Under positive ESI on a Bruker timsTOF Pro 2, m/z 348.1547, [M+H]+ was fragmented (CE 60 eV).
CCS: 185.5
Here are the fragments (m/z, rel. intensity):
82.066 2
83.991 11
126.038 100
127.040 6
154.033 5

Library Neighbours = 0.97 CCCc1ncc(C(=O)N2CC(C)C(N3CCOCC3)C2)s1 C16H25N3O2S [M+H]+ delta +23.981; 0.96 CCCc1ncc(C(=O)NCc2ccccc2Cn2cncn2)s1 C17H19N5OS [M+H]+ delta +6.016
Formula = C18H22FN3OS
Fragments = 154.033 C7H8NOS+, 126.038 C6H8NS+, 83.991 C3H2NS+
Smiles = N(c1ccc(F)cc1)C1CCN(C(=O)c2cnc(CCC)s2)CC1
